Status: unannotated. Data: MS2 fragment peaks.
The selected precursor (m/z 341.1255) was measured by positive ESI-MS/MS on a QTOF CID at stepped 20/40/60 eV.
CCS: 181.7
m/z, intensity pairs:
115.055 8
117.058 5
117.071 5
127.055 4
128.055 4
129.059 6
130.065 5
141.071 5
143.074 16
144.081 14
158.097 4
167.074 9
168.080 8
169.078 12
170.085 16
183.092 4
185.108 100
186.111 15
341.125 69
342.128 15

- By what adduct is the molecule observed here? [M+H]+
- What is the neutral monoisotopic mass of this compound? 340.1172
- Label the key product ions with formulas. 185.108 C12H13N2+; 170.085 C11H10N2+; 169.078 C11H9N2+; 168.080 C12H10N+; 167.074 C12H9N+
- From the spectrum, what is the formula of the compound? C17H16N4O4
- Substructures: amide, nitro, benzene ring, furan, pyrazole
- Top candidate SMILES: Cc1cc(C)n(-c2ccccc2CNC(=O)c2ccc([N+](=O)[O-])o2)n1
